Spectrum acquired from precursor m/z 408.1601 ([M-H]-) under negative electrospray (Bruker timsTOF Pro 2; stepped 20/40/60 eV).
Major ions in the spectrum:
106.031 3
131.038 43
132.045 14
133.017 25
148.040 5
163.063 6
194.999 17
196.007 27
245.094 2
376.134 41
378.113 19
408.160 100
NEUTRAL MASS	409.1671
PRECURSOR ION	C19H26N3O5S-
FRAGMENTS	376.134 C18H22N3O4S-; 196.007 C8H6NO3S-; 131.038 C8H5NO-
NEUTRAL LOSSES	CH4O (methanol) to 376.134
FORMULA	C19H27N3O5S
RDBE	8
GROUPS	amide, methoxy, sulfonamide, benzene ring, piperidine, pyrrolidine
SMILES	C(=O)(C1CCCCN1S(=O)(=O)c1ccc(OC)c(NC(C)=O)c1)N1CCCC1
